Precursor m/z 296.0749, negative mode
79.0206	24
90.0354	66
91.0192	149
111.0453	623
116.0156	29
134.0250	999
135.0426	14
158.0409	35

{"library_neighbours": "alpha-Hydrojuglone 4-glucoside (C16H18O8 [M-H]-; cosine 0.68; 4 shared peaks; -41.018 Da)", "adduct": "[M-H]-", "neutral_mass": "297.0813", "candidate_formulas": "C12H16ClN5S (+2.3 ppm), C14H13F2NO4 (+3.1 ppm), C11H20ClNO4S (+6.8 ppm), C14H14ClF2N3 (-7.6 ppm); 41 CHNOPSFCl formulas within 10 ppm", "formula": "C14H13F2NO4", "precursor_ion": "C14H12F2NO4-", "fragments": "134.0250 C7H4NO2-, 111.0453 C6H7O2-, 91.0192 C6H3O-", "groups": "amide; methoxy; benzene ring; furan", "smiles": "COCc1ccc(C(=O)Nc2cccc(OC(F)F)c2)o1", "name": "N-[3-(difluoromethoxy)phenyl]-5-(methoxymethyl)furan-2-carboxamide", "instrument": "Bruker timsTOF Pro 2", "collision_energy": "60 eV", "ccs": "169.3"}
